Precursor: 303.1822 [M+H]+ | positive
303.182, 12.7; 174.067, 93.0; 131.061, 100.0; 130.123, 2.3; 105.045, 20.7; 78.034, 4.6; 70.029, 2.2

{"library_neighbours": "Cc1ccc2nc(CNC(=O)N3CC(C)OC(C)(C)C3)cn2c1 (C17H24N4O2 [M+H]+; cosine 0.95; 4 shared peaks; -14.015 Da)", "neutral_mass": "302.1743", "candidate_formulas": "C16H22N4O2 (+2.1 ppm), C10H24F2N4O4 (-5.4 ppm), C15H26O6 (+6.6 ppm); 16 CHNOPSFCl formulas within 10 ppm", "formula": "C16H22N4O2", "fragments": "174.067 C9H8N3O+, 131.061 C8H7N2+, 78.034 C5H4N+", "rdbe": "8", "groups": "urea, pyridine, morpholine, imidazole", "smiles": "CCC1(C)CN(C(=O)NCc2cn3ccccc3n2)CCO1", "name": "2-ethyl-N-({imidazo[1,2-a]pyridin-2-yl}methyl)-2-methylmorpholine-4-carboxamide", "instrument": "Bruker timsTOF Pro 2", "collision_energy": "stepped 20/40/60 eV", "ccs": "175.3"}
